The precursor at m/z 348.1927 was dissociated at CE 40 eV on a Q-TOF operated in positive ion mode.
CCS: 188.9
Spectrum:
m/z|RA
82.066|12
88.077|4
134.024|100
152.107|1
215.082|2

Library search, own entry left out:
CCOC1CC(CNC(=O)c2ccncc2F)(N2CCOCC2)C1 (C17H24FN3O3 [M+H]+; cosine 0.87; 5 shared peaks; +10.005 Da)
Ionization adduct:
[M+H]+
Based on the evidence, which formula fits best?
C18H25N3O4
What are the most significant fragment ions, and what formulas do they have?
134.024 C7H4NO2+; 88.077 C4H10NO+; 82.066 C5H8N+
Compound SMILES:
CCOC1CC(CNC(=O)c2cc(C#N)oc2C)(N2CCOCC2)C1
